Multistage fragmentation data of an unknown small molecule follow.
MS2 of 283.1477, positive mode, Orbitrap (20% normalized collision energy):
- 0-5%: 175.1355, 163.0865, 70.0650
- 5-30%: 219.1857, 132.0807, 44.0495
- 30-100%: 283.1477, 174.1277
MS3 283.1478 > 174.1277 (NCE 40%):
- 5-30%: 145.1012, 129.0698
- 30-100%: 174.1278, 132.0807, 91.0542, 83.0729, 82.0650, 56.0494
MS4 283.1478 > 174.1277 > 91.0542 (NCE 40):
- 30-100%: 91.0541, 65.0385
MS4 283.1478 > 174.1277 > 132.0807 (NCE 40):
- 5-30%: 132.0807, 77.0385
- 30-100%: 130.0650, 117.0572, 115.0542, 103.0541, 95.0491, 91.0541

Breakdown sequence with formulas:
C14H23N2O2S+ -(C2H7NO2S)-> C12H16N+ -(C5H9N)-> C7H7+
C14H23N2O2S+ -(C2H7NO2S)-> C12H16N+ -(C3H6)-> C9H10N+
Q: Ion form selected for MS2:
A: [M+H]+
Q: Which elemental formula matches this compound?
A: C14H22N2O2S
Q: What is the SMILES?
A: CN(C)S(=O)(=O)N1CCC(Cc2ccccc2)CC1
